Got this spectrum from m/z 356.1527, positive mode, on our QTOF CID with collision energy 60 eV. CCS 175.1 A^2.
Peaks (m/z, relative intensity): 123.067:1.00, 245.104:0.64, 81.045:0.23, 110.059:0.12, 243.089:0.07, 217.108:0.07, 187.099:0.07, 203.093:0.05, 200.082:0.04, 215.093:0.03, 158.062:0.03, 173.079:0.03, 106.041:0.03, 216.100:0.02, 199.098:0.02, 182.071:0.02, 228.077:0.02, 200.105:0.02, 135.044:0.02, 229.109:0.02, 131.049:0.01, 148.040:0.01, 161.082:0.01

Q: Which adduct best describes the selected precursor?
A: [M+H]+
Q: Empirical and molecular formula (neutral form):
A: C18H18FN5O2
Q: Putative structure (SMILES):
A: COc1cc(Cc2cnc(N)nc2N)ccc1OCc1ccc(F)nc1
